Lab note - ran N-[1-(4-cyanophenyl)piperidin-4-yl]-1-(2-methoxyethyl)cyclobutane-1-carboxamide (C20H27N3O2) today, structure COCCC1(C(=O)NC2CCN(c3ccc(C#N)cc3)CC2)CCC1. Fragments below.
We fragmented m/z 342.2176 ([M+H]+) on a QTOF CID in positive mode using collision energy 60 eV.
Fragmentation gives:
strong (>30%): 79.0543 [C6H7+] 81.0700 [C6H9+] 129.0451 [C8H5N2+]
medium (5-30%): 77.0387 [C6H5+] 98.0602 [C5H8NO+] 102.0341 [C7H4N+] 130.0443 131.0609 [C8H7N2+] 143.0610 [C9H7N2+] 157.0771 [C10H9N2+] 185.1077 [C12H13N2+]
weak (<5%): 66.0460 [C5H6+] 155.0608 [C10H7N2+] 169.0771 [C11H9N2+] 170.0842 [C11H10N2+] 183.0927 [C12H11N2+]
CCS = 188.2
